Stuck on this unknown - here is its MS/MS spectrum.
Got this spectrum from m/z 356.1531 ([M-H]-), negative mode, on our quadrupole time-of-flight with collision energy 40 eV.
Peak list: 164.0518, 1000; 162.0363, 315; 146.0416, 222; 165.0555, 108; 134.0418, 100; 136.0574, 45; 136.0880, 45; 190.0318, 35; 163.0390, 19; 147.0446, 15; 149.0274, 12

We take [M-H]-, so the intact neutral weighs 356.1531 + 1.0073 = 357.1604 Da.
50 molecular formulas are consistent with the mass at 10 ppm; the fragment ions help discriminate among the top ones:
C18H20FN5O2 +0.8 ppm, 100%
C11H28N5O4PS +1.2 ppm, 99%
C18H23N5OS -5.5 ppm, 93%
Record: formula C18H20FN5O2; mass accuracy +0.8 ppm; RDBE 11; chosen by fragment support.
Annotated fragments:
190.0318 C10H5FNO2-, loss of C8H14N4
164.0518 C9H7FNO-, loss of C9H12N4O
162.0363 C9H5FNO-, loss of C9H14N4O
146.0416 C9H5FN-, loss of C9H14N4O2
136.0880 C7H10N3-, loss of C11H9FN2O2
136.0574 C8H7FN-, loss of C10H12N4O2
134.0418 C8H5FN-, loss of C10H14N4O2
Annotated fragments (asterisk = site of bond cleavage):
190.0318 *C(=O)C1CC(=O)Nc2cc(F)ccc21
164.0518 *C1CC(=O)Nc2cc(F)ccc21
162.0363 *C1CC(=O)Nc2cc(F)ccc21
136.0880 *c1nnc2n1CCCCC2
The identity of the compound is O=C1CC(C(=O)NCc2nnc3n2CCCCC3)c2ccc(F)cc2N1, formula C18H20FN5O2.
